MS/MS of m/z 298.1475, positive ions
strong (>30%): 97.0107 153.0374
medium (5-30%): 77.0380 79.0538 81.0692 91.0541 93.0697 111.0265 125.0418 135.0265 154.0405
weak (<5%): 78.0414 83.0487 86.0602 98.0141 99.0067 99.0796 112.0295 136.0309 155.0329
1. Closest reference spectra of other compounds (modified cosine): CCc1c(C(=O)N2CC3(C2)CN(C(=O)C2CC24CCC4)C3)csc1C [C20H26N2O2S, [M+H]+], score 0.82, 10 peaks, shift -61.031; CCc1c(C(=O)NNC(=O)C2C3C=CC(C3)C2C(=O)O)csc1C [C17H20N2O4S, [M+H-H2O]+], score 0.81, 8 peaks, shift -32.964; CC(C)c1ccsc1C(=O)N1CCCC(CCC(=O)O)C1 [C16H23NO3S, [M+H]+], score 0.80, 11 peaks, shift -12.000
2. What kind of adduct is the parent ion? [M+H]+
3. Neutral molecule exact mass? 297.1399
4. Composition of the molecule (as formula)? C15H23NO3S
5. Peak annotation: 153.0374 C8H9OS+; 111.0265 C6H7S+; 97.0107 C5H5S+
6. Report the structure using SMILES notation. O=C(CCCc1cccs1)NC1(CCO)CCOCC1
7. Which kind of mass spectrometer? Bruker timsTOF Pro 2
8. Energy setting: 40 eV
9. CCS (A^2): 162.4
